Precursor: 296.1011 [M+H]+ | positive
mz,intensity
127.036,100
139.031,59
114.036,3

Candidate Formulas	C14H12F3N3O (+2.0 ppm), C16H13N3O3 (-6.3 ppm), C9H13N9OS (-8.7 ppm); 38 CHNOPSFCl formulas within 10 ppm
Formula	C14H12F3N3O
Precursor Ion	C14H13F3N3O+
Fragments	139.031 C6H4FN2O+
Rdbe	9
Smiles	CN(Cc1ccc(F)c(F)c1)C(=O)Nc1ccncc1F
Instrument	Bruker timsTOF Pro 2
Collision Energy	40 eV
Ccs	165.8
